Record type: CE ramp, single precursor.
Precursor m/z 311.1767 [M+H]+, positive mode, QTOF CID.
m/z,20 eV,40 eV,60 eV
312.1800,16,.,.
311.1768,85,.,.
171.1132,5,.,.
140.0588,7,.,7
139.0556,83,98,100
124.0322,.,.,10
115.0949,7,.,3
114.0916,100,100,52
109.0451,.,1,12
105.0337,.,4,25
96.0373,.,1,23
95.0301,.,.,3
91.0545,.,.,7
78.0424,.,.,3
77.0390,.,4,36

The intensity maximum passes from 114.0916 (C6H12NO+) at low energy to 139.0556 (C8H8FO+) at high energy.
Fragments	139.0556 C8H8FO+, 124.0322 C7H5FO+, 114.0916 C6H12NO+, 109.0451 C7H6F+, 105.0337 C7H5O+, 96.0373 C6H5F+, 77.0390 C6H5+
Formula	C16H23FN2O3
Smiles	COc1ccc(CN(C)C(=O)CN2CCOCC2C)cc1F
